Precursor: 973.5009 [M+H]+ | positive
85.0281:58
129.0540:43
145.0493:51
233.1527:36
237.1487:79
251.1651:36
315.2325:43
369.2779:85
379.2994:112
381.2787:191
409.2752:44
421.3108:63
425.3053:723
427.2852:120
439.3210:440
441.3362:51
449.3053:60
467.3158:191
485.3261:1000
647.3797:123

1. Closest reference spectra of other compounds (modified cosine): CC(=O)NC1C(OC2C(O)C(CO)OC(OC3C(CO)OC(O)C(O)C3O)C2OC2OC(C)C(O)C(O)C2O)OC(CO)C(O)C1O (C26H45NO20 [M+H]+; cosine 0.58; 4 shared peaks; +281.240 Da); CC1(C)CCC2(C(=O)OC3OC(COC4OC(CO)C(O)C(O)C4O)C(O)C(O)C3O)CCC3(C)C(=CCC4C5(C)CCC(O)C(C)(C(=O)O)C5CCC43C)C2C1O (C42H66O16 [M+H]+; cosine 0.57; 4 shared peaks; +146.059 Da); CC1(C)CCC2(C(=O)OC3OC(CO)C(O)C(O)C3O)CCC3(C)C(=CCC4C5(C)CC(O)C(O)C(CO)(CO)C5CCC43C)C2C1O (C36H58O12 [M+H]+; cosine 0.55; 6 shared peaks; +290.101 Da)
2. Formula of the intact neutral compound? C48H76O20
3. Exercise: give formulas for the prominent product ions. 485.3261 C30H45O5+; 467.3158 C30H43O4+; 439.3210 C29H43O3+
4. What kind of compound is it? Lipids and lipid-like molecules / Steroids and steroid derivatives
5. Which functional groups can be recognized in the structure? carboxylic acid; ester; alcohol; glycoside; steroid-type tetracycle
6. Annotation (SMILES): C=C(C)C1CCC2(C(=O)OC3OC(COC4OC(CO)C(OC5OC(C)C(O)C(O)C5O)C(O)C4O)C(O)C(O)C3O)CCC3(C)C(CC(O)C4C5(C)C(CC(=O)O)OC(C)(C)C5CCC43C)C12
7. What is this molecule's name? Isochiisanoside
8. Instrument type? Orbitrap ID-X
9. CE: NCE 20
